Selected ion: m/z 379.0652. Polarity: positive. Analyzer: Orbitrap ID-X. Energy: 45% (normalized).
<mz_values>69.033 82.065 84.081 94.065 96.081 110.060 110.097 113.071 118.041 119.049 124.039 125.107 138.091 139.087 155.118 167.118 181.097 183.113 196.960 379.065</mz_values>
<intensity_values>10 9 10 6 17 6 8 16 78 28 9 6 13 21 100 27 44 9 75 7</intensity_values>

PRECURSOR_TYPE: [M+H]+. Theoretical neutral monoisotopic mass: 378.0579. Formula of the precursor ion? C17H20BrN2O3+. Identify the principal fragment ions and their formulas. 196.960 C8H6BrO+; 181.097 C9H13N2O2+; 155.118 C8H15N2O+; 119.049 C8H7O+; 118.041 C8H6O+. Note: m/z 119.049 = C8H7O+. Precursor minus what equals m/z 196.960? C9H14N2O2. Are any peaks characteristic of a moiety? 84.081 = tetrahydropyridinium (piperidine type). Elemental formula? C17H19BrN2O3. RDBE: 9. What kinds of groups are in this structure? amide, lactam, benzene ring, piperidine, aryl bromide. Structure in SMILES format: O=C1CC2(CCN(C(=O)C3COc4ccc(Br)cc43)CC2)CN1.
